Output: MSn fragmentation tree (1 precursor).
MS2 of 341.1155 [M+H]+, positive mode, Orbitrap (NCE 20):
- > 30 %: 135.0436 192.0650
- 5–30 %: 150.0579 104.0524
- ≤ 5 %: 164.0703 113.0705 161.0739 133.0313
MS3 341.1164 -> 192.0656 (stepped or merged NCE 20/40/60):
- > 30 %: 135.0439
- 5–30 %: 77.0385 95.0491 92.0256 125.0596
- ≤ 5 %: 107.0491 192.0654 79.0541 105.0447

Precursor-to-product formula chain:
C15H21N2O5S+ -(C5H11NO2S)-> C10H10NO3+
Which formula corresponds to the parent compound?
C15H20N2O5S
What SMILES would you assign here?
COc1ccc(C(=O)NCC(=O)NC(CCSC)C(=O)O)cc1
